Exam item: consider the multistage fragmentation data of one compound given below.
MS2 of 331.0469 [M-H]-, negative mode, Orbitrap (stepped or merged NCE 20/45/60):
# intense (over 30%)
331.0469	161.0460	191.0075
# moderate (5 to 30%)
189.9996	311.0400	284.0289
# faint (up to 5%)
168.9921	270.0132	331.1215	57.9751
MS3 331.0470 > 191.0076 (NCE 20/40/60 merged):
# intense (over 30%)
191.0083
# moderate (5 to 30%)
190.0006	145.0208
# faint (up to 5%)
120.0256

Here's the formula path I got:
C15H9F2N4OS- -(C6H5FN2O)-> C9H4FN2S-
Deduce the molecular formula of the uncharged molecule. C15H10F2N4OS
Canonical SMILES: Cc1cncc(C(=O)Nc2nc(-c3ccc(F)cc3F)cs2)n1
